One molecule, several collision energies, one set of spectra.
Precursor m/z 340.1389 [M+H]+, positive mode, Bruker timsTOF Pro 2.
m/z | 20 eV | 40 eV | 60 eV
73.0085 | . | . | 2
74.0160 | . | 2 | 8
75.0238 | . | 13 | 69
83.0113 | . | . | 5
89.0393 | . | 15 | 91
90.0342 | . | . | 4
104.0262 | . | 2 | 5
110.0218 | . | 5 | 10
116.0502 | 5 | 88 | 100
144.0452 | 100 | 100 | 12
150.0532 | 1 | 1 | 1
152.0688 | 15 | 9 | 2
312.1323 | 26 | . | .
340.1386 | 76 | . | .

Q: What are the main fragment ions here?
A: 152.0688 C6H9F3N+, 144.0452 C9H6NO+
Q: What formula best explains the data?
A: C15H16F3N5O
Q: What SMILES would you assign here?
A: c1cc(C(=O)NC2CCN(CC(F)(F)F)C2)cc(-n2ccnn2)c1
